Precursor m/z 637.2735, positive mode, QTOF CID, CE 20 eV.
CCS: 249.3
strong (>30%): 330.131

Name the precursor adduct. [2M+Na]+
Top-ranked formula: C16H21NO5
Main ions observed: 330.131 C16H21NNaO5+
